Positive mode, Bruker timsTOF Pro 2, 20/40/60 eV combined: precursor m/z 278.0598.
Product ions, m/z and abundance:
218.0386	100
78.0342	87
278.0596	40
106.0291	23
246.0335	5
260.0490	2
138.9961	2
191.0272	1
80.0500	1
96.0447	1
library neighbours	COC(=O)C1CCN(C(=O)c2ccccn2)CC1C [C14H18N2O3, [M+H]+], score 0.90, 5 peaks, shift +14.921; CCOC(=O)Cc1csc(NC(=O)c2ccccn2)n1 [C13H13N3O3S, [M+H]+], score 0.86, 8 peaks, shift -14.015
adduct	[M+H]+
candidate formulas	C12H11N3O3S (+1.5 ppm), C7H6F3N7O2 (-3.6 ppm), C17H8FNO2 (-5.0 ppm); 44 CHNOPSFCl formulas within 10 ppm
formula	C12H11N3O3S
groups	ester; amide; methoxy; pyridine; thiazole
smiles	COC(=O)Cc1csc(NC(=O)c2ccccn2)n1
